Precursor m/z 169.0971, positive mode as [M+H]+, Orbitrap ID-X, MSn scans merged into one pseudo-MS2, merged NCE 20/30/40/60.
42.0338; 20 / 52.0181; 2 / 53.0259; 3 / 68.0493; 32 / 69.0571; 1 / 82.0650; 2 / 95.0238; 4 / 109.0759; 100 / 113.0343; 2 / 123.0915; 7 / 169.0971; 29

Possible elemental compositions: C8H12N2O2 (-0.3 ppm)
What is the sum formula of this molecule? C8H12N2O2
Fragment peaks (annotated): 123.0915 C7H11N2+, 109.0759 C6H9N2+
Unsaturation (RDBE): 4
What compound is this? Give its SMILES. Cc1nn(C)cc1CCC(=O)O
